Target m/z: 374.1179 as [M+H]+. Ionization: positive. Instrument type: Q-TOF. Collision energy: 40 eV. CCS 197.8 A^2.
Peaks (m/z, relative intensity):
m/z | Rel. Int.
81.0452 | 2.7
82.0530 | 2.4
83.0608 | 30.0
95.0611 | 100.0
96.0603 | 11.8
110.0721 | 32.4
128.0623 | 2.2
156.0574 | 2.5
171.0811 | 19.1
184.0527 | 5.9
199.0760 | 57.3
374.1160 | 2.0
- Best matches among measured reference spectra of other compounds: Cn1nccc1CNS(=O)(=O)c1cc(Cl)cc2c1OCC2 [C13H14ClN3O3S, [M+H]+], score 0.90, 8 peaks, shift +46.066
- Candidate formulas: C11H16F5N7S (-0.5 ppm), C14H26F2NO2PS2 (-1.2 ppm), C18H19N3O4S (+2.7 ppm), C7H20Cl2F3N9O (-3.7 ppm), C17H22F2NO2PS (+7.9 ppm); 112 CHNOPSFCl formulas within 10 ppm
- Give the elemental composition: C18H19N3O4S
- Can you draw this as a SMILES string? c1cc(Oc2ccc(S(=O)(=O)NCc3ccnn3C)cc2)ccc1OC
